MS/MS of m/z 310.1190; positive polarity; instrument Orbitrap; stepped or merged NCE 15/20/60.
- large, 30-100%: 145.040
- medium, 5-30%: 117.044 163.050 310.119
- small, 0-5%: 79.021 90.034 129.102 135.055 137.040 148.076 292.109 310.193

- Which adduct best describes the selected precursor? [M+H]+
- Calculate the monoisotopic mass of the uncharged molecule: 309.1113
- Which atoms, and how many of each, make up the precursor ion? C17H16N3O3+
- Assign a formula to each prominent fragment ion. 292.109 C17H14N3O2+; 145.040 C8H5N2O+; 117.044 C7H5N2+
- Identify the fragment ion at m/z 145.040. C8H5N2O+
- Which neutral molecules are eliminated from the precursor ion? H2O (water) to 292.109
- Neutral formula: C17H15N3O3
- Rings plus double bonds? 12
- Substructures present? carboxylic acid; amide; benzene ring; pyridine; pyrazole
- Any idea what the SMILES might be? O=C(NCC(C(=O)O)c1ccccc1)c1cnn2ccccc12
